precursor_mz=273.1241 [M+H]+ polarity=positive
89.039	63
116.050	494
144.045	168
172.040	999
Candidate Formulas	C9H22Cl2N4O (-0.9 ppm), C15H16N2O3 (+2.7 ppm), C7H20N4O5S (+5.1 ppm), C10H22FO5P (-7.6 ppm); 27 CHNOPSFCl formulas within 10 ppm
Formula	C15H16N2O3
Groups	amide, methoxy, benzene ring, pyridine
Smiles	COCC1CCN1C(=O)c1cccc2ccc(O)nc12
Instrument	Bruker timsTOF Pro 2
Collision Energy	40 eV
Ccs	159.1
